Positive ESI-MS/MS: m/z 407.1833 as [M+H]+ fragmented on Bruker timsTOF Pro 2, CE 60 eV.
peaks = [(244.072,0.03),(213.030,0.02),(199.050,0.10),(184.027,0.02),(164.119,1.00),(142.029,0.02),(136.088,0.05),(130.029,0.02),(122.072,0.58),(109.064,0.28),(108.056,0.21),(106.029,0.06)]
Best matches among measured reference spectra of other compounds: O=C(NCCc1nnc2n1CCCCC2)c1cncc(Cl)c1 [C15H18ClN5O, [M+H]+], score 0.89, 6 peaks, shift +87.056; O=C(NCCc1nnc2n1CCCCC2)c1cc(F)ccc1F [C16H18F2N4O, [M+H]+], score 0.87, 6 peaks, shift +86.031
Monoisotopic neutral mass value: 406.1753
What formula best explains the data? C21H22N6O3
Structure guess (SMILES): Cc1noc2nc(-c3ccco3)cc(C(=O)NCCc3nnc4n3CCCCC4)c12
